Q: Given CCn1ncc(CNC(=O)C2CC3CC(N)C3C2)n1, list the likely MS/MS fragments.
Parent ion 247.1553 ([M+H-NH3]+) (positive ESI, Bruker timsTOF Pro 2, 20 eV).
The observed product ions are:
Mass;Abund;Ion
247.156;100;C13H19N4O+
110.072;73;C5H8N3+
93.070;44;C7H9+
127.099;36;C5H11N4+
121.065;13;C8H9O+
91.054;8;C7H7+
77.039;7;C6H5+
202.135;3;
230.130;2;C13H16N3O+
CCS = 158.9
